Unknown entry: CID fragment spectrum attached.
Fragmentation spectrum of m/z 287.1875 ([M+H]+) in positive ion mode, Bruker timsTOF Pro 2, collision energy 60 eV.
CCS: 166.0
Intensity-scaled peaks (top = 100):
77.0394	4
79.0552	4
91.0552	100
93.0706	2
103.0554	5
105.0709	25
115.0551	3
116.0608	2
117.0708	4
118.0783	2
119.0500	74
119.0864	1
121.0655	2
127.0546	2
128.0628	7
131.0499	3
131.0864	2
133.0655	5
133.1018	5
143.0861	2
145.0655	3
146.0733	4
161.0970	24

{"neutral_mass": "286.1794", "precursor_ion": "C16H23N4O+", "fragments": "119.0500 C8H7O+; 105.0709 C8H9+; 91.0552 C7H7+", "formula": "C16H22N4O", "rdbe": "8", "smiles": "CN(Cc1cccc2c1OC(C)(C)C2)Cc1nncn1C", "name": "[(2,2-dimethyl-2,3-dihydro-1-benzofuran-7-yl)methyl](methyl)[(4-methyl-4H-1,2,4-triazol-3-yl)methyl]amine"}
